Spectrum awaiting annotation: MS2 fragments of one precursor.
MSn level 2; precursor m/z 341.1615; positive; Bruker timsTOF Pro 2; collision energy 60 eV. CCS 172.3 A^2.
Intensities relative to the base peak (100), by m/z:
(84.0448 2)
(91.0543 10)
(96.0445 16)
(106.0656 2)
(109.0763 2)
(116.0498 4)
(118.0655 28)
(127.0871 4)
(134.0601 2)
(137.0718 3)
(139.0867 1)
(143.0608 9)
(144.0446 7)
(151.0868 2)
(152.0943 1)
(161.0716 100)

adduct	[M+H]+
formula	C18H20N4O3
smiles	c12cccc(C)c1ncn(CCC(=O)N(C)Cc1cc(C)on1)c2=O
